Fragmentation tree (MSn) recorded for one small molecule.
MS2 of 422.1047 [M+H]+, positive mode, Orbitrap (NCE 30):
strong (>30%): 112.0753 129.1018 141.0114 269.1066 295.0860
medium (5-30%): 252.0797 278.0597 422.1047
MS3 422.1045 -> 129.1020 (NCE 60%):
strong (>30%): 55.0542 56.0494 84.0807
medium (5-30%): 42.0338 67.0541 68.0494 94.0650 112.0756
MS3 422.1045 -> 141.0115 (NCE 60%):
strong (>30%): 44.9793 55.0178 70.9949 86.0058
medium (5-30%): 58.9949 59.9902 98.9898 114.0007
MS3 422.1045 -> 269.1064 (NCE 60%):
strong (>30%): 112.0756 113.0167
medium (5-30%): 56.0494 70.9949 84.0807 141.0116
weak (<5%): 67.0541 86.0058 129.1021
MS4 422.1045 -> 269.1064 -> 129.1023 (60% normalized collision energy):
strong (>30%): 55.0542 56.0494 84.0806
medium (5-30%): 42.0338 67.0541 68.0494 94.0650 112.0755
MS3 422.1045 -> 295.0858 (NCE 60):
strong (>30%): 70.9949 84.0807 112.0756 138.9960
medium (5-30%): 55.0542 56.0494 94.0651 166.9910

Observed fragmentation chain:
C18H21ClN5O3S+ -(C12H8ClN3O2S)-> C6H13N2O+
C18H21ClN5O3S+ -(C13H16ClN3O2)-> C5H5N2OS+
C18H21ClN5O3S+ -(C7H4ClNO)-> C11H17N4O2S+ -(C5H4N2OS)-> C6H13N2O+
C18H21ClN5O3S+ -(C6H6ClN)-> C12H15N4O3S+
{"formula": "C18H20ClN5O3S", "smiles": "NC(=O)C1CCN(C(=O)Cc2csc(NC(=O)Nc3ccc(Cl)cc3)n2)CC1", "name": "1-[2-(2-{[(4-CHLOROPHENYL)CARBAMOYL]AMINO}-1,3-THIAZOL-4-YL)ACETYL]PIPERIDINE-4-CARBOXAMIDE"}
